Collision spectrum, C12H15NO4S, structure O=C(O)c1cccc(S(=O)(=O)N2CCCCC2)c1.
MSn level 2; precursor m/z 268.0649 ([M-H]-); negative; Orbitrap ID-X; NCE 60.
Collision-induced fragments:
{63.9623, 100}|{64.9702, 57}|{148.0441, 46}
